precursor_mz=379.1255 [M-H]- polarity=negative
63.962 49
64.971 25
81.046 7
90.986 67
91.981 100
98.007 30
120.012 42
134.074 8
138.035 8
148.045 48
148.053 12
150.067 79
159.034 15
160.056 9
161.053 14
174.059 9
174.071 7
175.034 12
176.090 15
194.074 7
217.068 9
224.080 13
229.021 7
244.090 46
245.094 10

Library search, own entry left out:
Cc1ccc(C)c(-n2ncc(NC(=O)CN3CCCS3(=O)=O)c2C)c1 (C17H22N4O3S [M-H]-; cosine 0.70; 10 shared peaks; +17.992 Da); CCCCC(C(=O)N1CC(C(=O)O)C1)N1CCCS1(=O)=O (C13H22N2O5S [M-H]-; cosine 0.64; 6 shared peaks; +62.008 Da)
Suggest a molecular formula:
C17H21FN4O3S
The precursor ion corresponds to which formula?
C17H20FN4O3S-
What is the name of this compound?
2-(1,1-dioxo-1lambda6,2-thiazolidin-2-yl)-N-[1-(4-fluorophenyl)-5-propyl-1H-pyrazol-4-yl]acetamide
Structure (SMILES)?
CCCc1c(NC(=O)CN2CCCS2(=O)=O)cnn1-c1ccc(F)cc1
Instrument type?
Bruker timsTOF Pro 2
Collision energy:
60 eV
Collision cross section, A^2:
192.4
